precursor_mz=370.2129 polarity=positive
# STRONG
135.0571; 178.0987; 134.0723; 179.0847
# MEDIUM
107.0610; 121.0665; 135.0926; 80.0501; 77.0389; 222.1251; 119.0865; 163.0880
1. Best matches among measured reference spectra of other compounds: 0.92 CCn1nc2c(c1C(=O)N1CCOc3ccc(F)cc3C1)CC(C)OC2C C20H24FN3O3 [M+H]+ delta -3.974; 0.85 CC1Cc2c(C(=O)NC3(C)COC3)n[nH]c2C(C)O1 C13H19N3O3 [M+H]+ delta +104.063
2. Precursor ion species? [M+H]+
3. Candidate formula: C21H27N3O3
4. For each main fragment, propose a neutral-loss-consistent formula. 222.1251 C11H16N3O2+; 178.0987 C9H12N3O+; 135.0926 C8H11N2+; 135.0571 C7H7N2O+; 134.0723 C7H8N3+; 121.0665 C8H9O+; 107.0610 C6H7N2+; 77.0389 C6H5+
5. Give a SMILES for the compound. CCn1nc2c(c1C(=O)N1CCOc3ccc(C)cc3C1)CC(C)OC2C
6. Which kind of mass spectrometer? Bruker timsTOF Pro 2
7. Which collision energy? 60 eV
8. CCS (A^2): 192.4
